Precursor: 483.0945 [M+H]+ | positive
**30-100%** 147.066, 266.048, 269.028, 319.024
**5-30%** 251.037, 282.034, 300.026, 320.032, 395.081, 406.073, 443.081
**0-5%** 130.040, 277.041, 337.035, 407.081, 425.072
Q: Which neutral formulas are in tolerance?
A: C15H23N4O10PS (-0.1 ppm), C23H14ClF3N6O (+0.5 ppm), C25H14F4N2O4 (-3.6 ppm); 245 CHNOPSFCl formulas within 5 ppm
Q: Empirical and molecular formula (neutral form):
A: C23H14ClF3N6O
Q: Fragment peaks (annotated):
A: 443.081 C23H13ClFN6O+, 425.072 C23H11ClFN6+, 395.081 C22H12ClN6+, 319.024 C16H7ClF3N2+, 266.048 C15H9ClN3+, 251.037 C15H8ClN2+, 147.066 C7H7N4+, 130.040 C7H4N3+
Q: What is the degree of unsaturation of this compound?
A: 18
Q: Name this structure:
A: Seletalisib
Q: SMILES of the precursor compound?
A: c1cc(Cl)c2nc(-c3ccc[n+]([O-])c3)c(C(Nc3ncnc4cccnc34)C(F)(F)F)cc2c1
Q: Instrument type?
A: Orbitrap ID-X
Q: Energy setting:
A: NCE 45
